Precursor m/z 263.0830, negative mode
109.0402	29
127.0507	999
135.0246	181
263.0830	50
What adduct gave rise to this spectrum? [M-H]-. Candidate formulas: C9H17F4O2P (+0.2 ppm), C9H12N8S (-1.1 ppm), C10H18Cl2N4 (-2.2 ppm), C13H13FN2O3 (-2.8 ppm); 15 CHNOPSFCl formulas within 5 ppm. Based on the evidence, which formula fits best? C13H13FN2O3. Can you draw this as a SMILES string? O=C1CCC(NC(=O)Cc2ccc(F)cc2)C(=O)N1. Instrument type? Orbitrap ID-X. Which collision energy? NCE 20%.
